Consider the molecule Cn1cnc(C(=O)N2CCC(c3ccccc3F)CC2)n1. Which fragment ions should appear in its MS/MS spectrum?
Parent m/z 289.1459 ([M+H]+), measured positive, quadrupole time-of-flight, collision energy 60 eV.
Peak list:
110.036/100%
83.025/26%
109.046/10%
135.061/5%
115.055/5%
133.046/3%
